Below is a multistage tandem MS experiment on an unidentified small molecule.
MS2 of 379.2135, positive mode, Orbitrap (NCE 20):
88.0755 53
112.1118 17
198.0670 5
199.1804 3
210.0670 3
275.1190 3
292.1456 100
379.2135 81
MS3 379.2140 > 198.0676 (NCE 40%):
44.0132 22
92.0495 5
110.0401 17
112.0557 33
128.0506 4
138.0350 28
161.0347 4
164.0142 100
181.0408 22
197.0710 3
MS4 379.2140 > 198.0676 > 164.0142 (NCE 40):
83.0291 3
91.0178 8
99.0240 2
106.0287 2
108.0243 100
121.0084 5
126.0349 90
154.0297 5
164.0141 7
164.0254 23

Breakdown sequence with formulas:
C19H28FN4O3+ -(C11H19NO)-> C8H9FN3O2+ -(H6N2)-> C8H3FNO2+
Adduct	[M+H]+
Formula	C19H27FN4O3
Smiles	NC(=O)c1ccc(F)c(NC(=O)NCC2(N3CCOCC3)CCCCC2)c1
